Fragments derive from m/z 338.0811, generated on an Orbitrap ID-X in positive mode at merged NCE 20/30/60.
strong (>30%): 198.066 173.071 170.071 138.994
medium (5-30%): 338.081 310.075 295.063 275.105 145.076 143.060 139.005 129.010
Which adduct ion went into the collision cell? [M+H]+. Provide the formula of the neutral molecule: C17H12ClN5O. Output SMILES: Cc1ccc(-n2nnnc2C(C#N)C(=O)c2cccc(Cl)c2)cc1.
